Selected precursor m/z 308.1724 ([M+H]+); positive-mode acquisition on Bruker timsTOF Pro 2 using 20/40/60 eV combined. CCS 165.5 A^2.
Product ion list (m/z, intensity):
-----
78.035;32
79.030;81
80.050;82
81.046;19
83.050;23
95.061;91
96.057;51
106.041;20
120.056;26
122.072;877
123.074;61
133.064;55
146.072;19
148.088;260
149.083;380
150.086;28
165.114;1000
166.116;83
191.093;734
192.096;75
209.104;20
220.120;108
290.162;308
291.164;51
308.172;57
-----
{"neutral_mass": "307.1644", "fragments": "191.093 C9H11N4O+, 165.114 C8H13N4+, 122.072 C6H8N3+", "formula": "C14H21N5O3", "rdbe": "7", "smiles": "CCC(CNC(=O)N1CCN(c2ncccn2)CC1)C(=O)O"}
